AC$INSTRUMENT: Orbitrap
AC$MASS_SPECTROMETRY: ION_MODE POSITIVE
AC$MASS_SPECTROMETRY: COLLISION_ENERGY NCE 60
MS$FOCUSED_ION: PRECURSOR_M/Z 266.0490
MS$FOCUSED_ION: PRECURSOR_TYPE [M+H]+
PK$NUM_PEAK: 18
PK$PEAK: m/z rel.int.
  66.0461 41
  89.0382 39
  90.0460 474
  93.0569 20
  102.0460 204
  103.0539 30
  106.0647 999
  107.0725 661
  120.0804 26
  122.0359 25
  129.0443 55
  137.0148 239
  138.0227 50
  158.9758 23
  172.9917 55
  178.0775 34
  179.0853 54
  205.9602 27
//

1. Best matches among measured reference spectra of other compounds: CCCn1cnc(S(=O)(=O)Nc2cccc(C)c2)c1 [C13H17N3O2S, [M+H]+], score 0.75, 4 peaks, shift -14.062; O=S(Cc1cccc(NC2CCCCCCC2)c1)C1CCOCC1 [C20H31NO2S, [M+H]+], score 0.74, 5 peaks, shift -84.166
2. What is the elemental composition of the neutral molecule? C14H13Cl2N
3. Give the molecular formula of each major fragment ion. 137.0148 C8H6Cl+; 107.0725 C7H9N+; 106.0647 C7H8N+; 102.0460 C8H6+; 90.0460 C7H6+
4. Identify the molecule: 4-(3,4-Dichlorophenethyl)aniline
5. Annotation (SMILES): Nc1ccc(CCc2ccc(Cl)c(Cl)c2)cc1
